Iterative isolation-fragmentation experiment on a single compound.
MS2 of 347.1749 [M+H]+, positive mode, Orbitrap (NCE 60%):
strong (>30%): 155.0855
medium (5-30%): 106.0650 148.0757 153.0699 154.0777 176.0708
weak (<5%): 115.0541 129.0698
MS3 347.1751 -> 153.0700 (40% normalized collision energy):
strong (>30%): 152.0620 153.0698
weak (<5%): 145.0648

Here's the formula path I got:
C22H23N2O2+ -(C10H14N2O2)-> C12H9+
Best-fit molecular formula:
C22H22N2O2
State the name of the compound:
PLpro inhibitor
Top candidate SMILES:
CC(=O)Nc1ccc(C)c(C(=O)NC(C)c2cccc3ccccc23)c1
